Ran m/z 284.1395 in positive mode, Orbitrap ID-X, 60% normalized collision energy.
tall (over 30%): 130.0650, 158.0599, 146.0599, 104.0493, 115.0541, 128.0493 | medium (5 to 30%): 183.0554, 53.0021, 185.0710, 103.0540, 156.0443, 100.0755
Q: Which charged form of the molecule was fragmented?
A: [M+H]+
Q: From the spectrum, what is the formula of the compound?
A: C16H17N3O2
Q: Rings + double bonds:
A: 10
Q: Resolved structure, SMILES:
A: CC1CN(C(=O)c2cncnc2-c2ccccc2)CCO1
